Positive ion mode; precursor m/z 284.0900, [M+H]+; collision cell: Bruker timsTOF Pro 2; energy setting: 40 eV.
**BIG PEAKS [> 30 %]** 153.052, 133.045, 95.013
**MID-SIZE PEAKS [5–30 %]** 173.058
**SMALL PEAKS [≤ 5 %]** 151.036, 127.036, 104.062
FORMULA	C14H12F3NO2
GROUPS	amide, benzene ring, furan, trifluoromethyl
SMILES	O=C(NCCc1ccc(C(F)(F)F)cc1)c1ccoc1
NAME	N-{2-[4-(trifluoromethyl)phenyl]ethyl}furan-3-carboxamide
